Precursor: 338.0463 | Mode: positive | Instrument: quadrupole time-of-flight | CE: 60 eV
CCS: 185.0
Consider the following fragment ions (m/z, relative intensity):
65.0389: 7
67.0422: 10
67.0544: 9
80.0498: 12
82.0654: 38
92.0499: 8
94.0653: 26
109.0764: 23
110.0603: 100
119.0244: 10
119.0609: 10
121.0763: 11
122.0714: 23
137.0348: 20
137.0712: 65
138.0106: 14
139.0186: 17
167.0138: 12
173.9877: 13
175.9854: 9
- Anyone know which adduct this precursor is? [M+H]+
- What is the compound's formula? C15H13Cl2N3O2
- Give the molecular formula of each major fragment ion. 137.0712 C7H9N2O+, 122.0714 C6H8N3+, 109.0764 C6H9N2+
- Neutral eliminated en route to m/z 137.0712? C8H5Cl2NO
- Structure, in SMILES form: O=C(Cn1cnc2c(c1=O)CCC2)Nc1ccc(Cl)c(Cl)c1
